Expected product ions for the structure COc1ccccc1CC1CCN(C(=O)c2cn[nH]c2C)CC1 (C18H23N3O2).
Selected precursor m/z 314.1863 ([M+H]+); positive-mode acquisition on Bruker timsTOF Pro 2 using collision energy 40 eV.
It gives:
mass_to_charge = [91.055,93.070,98.097,109.040,121.065,147.081,206.154]
I = [0.10,0.02,0.03,1.00,0.17,0.04,0.28]
assignment = ["C7H7+","C7H9+","C6H12N+","C5H5N2O+","C8H9O+","C10H11O+","C13H20NO+"]
